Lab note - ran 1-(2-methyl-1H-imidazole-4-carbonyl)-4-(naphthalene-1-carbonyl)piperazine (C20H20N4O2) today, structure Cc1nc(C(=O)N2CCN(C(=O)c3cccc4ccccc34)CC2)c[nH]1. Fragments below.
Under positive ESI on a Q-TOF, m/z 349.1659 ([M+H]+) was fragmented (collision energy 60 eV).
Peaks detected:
m/e | Abundance | annotation
81.045 | 37 | C4H5N2+
109.040 | 144 | C5H5N2O+
127.055 | 999 | C10H7+
155.050 | 153 | C11H7O+
CCS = 183.6
